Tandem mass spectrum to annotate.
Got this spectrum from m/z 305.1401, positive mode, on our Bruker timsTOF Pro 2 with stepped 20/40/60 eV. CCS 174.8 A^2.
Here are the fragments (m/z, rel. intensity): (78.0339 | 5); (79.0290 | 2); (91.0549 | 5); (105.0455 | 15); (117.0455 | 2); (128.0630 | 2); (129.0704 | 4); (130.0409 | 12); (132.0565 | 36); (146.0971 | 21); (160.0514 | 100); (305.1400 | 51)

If [M+H]+ is correct, the neutral compound is 305.1401 - 1.0073 = 304.1328 Da.
34 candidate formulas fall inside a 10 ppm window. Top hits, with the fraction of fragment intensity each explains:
C10H18ClFN8 +0.4 ppm, 71%
C18H16N4O +1.4 ppm, 99%
C15H17FN4O2 -2.4 ppm, 99%
C7H19ClF2N8O -3.3 ppm, 62%
C15H20N4OS -9.7 ppm, 99%
Coverage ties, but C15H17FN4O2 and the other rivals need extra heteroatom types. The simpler C18H16N4O is right (+1.4 ppm; RDBE 13).
Fragment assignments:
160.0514 C8H6N3O+, loss of C10H11N
146.0971 C10H12N+, loss of C8H5N3O
132.0565 C7H6N3+, loss of C11H11NO
130.0409 C7H4N3+, loss of C11H13NO
129.0704 C10H9+, loss of C8H8N4O
91.0549 C7H7+, loss of C11H10N4O; benzyl/tropylium
78.0339 C5H4N+, loss of C13H13N3O
Assign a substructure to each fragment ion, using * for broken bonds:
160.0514 *C(=O)c1cnc2nccnc2c1
146.0971 *N1CCC(c2ccccc2)C1
132.0565 *c1cnc2nccnc2c1
130.0409 *c1cnc2nccnc2c1
The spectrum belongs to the C18H16N4O compound O=C(c1cnc2nccnc2c1)N1CCC(c2ccccc2)C1.
